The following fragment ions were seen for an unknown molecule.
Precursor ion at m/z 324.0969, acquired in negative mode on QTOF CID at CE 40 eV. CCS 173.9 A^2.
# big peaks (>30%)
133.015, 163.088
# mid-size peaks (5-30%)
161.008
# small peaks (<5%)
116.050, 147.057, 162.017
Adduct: [M-H]-
Formula: C15H14F3N3O2
Smiles: NCc1ccc2c(c1)OCCN2C(=O)c1c[nH]c(C(F)(F)F)c1
